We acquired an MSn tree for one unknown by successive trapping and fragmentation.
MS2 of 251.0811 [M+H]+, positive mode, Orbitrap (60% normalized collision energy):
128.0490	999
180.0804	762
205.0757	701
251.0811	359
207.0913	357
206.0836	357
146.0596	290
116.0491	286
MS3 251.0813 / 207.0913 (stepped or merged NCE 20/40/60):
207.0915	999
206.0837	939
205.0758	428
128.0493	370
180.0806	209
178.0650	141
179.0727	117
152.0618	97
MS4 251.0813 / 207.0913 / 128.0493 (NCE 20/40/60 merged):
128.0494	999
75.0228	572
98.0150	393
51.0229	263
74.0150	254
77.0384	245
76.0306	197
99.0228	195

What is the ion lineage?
C15H11N2O2+, minus CO2 gives C14H11N2+, minus C5H5N gives C9H6N+
Give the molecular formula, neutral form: C15H10N2O2. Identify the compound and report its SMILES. O=C(O)c1cc(-c2cccnc2)nc2ccccc12.
